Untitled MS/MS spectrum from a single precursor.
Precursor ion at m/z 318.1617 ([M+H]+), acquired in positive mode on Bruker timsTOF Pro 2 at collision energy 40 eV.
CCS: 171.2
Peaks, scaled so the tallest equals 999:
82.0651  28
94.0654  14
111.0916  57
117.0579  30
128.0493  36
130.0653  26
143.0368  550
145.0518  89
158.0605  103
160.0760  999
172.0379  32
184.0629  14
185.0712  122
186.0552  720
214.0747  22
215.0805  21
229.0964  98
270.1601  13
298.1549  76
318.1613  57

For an [M+H]+ ion, the uncharged species has mass 318.1617 - 1.0073 = 317.1544 Da.
Mass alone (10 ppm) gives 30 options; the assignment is C17H20FN3O2, error +1.5 ppm, RDBE 9.
MS2 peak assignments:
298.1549 C17H20N3O2+, loss of hydrogen fluoride (FH)
229.0964 C13H13N2O2+, loss of C4H8FN
186.0552 C11H8NO2+, loss of C6H13FN2
185.0712 C11H9N2O+, loss of C6H12FNO
160.0760 C10H10NO+, loss of C7H11FN2O
158.0605 C10H8NO+, loss of C7H13FN2O
145.0518 C9H7NO+, loss of C8H14FN2O
143.0368 C9H5NO+, loss of C8H16FN2O
111.0916 C6H11N2+, loss of C11H10FNO2
Fragment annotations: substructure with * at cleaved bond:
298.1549 *C1(C)CNCCN(C(=O)c2c(OC)cnc3ccccc23)C1
186.0552 *C(=O)c1c(OC)cnc2ccccc12
160.0760 *c1c(OC)cnc2ccccc12
158.0605 *c1c(OC)cnc2ccccc12
These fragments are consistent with 4-(6-fluoro-6-methyl-1,4-diazepane-1-carbonyl)-3-methoxyquinoline, C17H20FN3O2 (n1cc(OC)c(C(=O)N2CCNCC(C)(F)C2)c2ccccc12).
